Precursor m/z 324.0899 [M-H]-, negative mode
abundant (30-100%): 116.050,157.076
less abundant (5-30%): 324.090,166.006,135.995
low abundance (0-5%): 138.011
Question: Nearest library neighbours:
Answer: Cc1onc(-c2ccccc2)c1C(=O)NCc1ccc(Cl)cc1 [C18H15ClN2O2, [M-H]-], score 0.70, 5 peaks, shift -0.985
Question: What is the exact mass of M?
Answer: 325.0982
Question: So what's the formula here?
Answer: C18H16ClN3O
Question: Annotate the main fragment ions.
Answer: 166.006 C8H5ClNO-; 157.076 C10H9N2-; 138.011 C7H5ClN-; 116.050 C8H6N-
Question: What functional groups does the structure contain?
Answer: amide, benzene ring, pyrazole, aryl chloride
Question: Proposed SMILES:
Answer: Cc1cc(C(=O)NCc2ccc(Cl)cc2)n(-c2ccccc2)n1
Question: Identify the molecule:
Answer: N-[(4-CHLOROPHENYL)METHYL]-3-METHYL-1-PHENYL-1H-PYRAZOLE-5-CARBOXAMIDE
Question: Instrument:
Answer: Orbitrap ID-X
Question: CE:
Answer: NCE 20/30/60 merged
